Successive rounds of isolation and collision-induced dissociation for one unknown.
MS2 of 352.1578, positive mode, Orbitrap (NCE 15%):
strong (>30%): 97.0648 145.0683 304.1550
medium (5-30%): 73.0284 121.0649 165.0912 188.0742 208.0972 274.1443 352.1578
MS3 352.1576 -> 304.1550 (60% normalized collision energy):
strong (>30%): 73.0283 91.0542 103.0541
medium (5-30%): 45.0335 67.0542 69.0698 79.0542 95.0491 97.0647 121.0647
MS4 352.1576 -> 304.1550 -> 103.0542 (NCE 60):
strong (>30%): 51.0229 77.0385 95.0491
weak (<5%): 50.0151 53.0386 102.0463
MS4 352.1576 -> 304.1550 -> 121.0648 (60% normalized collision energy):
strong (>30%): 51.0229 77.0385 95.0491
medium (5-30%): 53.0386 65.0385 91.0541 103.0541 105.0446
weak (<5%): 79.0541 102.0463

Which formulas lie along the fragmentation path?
C18H26NO4S+ -(CH4S)-> C17H22NO4+ -(C9H15NO4)-> C8H7+
C18H26NO4S+ -(CH4S)-> C17H22NO4+ -(C9H13NO3)-> C8H9O+
ADDUCT	[M+H]+
FORMULA	C18H25NO4S
SMILES	CSC1(CNC(=O)C2OCCOC2c2ccccc2)CCOCC1
